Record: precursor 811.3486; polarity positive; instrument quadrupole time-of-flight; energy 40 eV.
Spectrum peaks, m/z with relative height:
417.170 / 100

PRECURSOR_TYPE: [2M+Na]+. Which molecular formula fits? C22H23FN4O2. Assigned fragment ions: 417.170 C22H23FN4NaO2+.
